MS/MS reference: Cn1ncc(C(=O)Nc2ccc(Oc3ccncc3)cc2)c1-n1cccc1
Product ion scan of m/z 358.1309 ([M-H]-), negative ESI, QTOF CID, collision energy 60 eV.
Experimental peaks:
strong (>30%): 66.036 [C4H4N-] 156.034
medium (5-30%): 64.007 79.030 [C4H3N2-] 94.030 [C5H4NO-] 155.059 155.062 [C10H7N2-] 155.071
CCS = 194.6
